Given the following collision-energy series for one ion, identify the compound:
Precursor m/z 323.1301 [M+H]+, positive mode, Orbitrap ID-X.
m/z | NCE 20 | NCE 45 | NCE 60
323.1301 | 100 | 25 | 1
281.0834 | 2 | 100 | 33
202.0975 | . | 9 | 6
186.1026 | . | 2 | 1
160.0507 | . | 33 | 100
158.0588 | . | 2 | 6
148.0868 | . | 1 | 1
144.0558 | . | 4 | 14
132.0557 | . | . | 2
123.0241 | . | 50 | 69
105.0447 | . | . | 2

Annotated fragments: 281.0834 C15H10FN4O+. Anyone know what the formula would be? C18H15FN4O. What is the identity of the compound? 6-[5-(2-FLUOROPHENYL)-1,2,4-OXADIAZOL-3-YL]-1-PROPYL-1H-1,3-BENZODIAZOLE. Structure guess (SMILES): c1cc(-c2noc(-c3ccccc3F)n2)cc2c1ncn2CCC.
